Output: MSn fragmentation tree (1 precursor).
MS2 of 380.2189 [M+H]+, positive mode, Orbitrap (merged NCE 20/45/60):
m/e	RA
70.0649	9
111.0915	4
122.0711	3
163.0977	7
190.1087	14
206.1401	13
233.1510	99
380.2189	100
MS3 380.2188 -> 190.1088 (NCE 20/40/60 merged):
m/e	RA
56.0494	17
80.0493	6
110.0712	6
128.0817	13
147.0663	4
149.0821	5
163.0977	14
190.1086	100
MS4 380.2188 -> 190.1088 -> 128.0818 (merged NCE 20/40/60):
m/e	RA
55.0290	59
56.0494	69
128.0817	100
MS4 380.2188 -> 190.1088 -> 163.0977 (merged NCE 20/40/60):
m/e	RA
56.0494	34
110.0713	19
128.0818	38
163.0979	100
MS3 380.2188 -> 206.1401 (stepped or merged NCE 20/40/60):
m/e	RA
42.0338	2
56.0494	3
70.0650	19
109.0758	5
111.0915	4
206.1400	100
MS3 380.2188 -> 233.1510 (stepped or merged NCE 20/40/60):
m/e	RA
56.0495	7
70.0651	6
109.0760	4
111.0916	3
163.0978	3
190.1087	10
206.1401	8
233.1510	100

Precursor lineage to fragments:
C20H26N7O+ -(C11H14N2O)-> C9H12N5+ -(CHN)-> C8H11N4+
C20H26N7O+ -(C10H10N2O)-> C10H16N5+
C20H26N7O+ -(C9H9NO)-> C11H17N6+
{"formula": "C20H25N7O", "smiles": "CCc1ccc(NC(=O)N2CCN(c3cnn4c(CC)nnc4c3)CC2)cc1", "name": "4-{3-ETHYL-[1,2,4]TRIAZOLO[4,3-B]PYRIDAZIN-7-YL}-N-(4-ETHYLPHENYL)PIPERAZINE-1-CARBOXAMIDE"}
